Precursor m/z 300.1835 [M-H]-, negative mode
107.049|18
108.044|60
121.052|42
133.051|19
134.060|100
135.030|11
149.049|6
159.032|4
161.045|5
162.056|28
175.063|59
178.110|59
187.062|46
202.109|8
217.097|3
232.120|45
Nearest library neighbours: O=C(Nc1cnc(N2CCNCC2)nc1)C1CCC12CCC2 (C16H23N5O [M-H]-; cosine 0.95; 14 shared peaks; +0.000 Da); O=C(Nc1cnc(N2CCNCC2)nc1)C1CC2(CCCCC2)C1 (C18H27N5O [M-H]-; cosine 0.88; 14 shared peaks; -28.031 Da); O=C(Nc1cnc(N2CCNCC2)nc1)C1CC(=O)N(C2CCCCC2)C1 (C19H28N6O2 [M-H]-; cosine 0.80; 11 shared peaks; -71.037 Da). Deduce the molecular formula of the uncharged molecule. C16H23N5O. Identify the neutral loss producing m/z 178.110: C8H10O. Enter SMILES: O=C(Nc1cnc(N2CCNCC2)nc1)C1CC2CCCC21. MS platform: Bruker timsTOF Pro 2. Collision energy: 60 eV. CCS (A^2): 183.6.
